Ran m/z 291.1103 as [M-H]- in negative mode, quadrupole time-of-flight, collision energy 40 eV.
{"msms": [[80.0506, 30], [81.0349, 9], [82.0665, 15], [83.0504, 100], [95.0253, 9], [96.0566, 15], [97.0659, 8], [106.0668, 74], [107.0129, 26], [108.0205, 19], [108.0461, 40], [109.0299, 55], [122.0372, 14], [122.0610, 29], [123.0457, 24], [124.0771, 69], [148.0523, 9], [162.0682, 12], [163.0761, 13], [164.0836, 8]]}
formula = C13H16N4O4
smiles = c1nn(CC(=O)O)cc1NC(=O)C(C)c1c(C)noc1C
name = 2-{4-[2-(3,5-dimethyl-1,2-oxazol-4-yl)propanamido]-1H-pyrazol-1-yl}acetic acid
